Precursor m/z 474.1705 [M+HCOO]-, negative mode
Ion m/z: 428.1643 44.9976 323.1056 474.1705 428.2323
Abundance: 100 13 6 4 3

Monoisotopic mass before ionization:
429.1713
Which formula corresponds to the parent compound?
C23H20FN7O
Assign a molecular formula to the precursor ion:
C24H21FN7O3-
Which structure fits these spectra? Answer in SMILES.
O=C(CCc1nnc2c3cc(-c4ccc(F)cc4)nn3ccn12)NCCc1cccnc1
Identity:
3-[9-(4-FLUOROPHENYL)PYRAZOLO[1,5-A][1,2,4]TRIAZOLO[3,4-C]PYRAZIN-3-YL]-N-[2-(3-PYRIDINYL)ETHYL]PROPANAMIDE
Instrument:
Orbitrap ID-X
Energy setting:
NCE 15
